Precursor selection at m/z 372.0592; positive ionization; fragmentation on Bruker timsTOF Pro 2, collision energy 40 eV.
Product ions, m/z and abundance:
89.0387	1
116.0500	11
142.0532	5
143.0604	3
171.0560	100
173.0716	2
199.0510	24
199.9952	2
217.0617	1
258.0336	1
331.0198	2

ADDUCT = [M+H]+
FORMULA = C16H13N5O2S2
SMILES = c1(NC(=O)c2nn(-c3ccccc3)ccc2=O)nnc(SCC=C)s1
